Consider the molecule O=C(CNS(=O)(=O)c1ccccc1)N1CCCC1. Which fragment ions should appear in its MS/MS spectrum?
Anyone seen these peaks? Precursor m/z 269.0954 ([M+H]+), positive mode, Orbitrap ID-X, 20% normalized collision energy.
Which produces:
{55.0541, 3}
{72.0806, 38}
{95.0490, 3}
{98.0598, 79}
{125.0054, 4}
{125.0707, 2}
{127.0863, 4}
{141.0004, 8}
{154.0319, 6}
{170.0269, 10}
{191.0485, 2}
{223.0900, 17}
{251.0848, 47}
{269.0955, 100}
